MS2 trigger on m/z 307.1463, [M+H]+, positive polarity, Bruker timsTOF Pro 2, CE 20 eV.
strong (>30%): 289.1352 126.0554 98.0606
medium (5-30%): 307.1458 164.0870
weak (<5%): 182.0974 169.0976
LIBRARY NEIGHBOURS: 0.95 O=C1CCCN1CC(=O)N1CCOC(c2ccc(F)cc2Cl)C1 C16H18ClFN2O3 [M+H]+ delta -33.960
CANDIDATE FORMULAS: C18H23ClO2 (+1.2 ppm), C16H19FN2O3 (+3.4 ppm), C13H24Cl2N4 (+4.0 ppm); 36 CHNOPSFCl formulas within 10 ppm
FORMULA: C16H19FN2O3
FRAGMENTS: 289.1352 C16H18FN2O2+, 164.0870 C10H11FN+, 126.0554 C6H8NO2+, 98.0606 C5H8NO+
NEUTRAL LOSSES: H2O (water) to 289.1352
SMILES: O=C1CCCN1CC(=O)N1CCOC(c2ccc(F)cc2)C1
